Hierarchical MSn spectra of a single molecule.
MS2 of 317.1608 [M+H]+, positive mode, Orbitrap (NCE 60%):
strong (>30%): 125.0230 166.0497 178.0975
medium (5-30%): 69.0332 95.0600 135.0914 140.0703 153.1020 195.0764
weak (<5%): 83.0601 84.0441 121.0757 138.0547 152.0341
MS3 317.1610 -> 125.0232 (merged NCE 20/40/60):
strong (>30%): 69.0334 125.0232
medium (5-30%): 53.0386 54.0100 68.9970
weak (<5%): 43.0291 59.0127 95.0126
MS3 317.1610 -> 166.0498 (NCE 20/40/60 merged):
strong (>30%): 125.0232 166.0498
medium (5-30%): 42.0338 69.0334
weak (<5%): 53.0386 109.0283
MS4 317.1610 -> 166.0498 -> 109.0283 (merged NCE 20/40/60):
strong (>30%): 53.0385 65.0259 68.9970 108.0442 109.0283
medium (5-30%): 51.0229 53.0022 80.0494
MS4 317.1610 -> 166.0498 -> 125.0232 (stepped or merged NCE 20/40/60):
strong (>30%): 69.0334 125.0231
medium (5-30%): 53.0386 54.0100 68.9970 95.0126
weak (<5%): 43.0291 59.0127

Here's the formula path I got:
C16H21N4O3+ -(C8H13N3)-> C8H8NO3+ -(C2H3NO)-> C6H5O2+
C16H21N4O3+ -(C8H13N3)-> C8H8NO3+ -(C2H3N)-> C6H5O3+
Chemical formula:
C16H20N4O3
Suggested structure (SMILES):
COc1cc(=O)n(C)cc1C(=O)N1CC(Cn2cc(C)cn2)C1
